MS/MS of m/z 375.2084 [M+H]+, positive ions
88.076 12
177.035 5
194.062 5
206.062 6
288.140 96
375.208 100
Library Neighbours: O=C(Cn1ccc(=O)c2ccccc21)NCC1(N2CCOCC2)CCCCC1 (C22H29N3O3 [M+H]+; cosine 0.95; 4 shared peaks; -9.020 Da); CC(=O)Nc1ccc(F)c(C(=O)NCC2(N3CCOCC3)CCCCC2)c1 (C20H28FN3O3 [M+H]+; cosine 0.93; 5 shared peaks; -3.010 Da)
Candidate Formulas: C13H29ClF2N6O2 (+0.7 ppm), C16H30F4N2OS (-1.0 ppm), C21H27FN2O3 (+1.5 ppm); 62 CHNOPSFCl formulas within 10 ppm
Formula: C21H27FN2O3
Precursor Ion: C21H28FN2O3+
Fragments: 288.140 C17H19FNO2+; 206.062 C11H9FNO2+; 194.062 C10H9FNO2+; 177.035 C10H6FO2+; 88.076 C4H10NO+
Smiles: Cc1c(C(=O)NCC2(N3CCOCC3)CCCCC2)oc2c(F)cccc12
Instrument: Bruker timsTOF Pro 2
Collision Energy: 20 eV
Ccs: 189.4
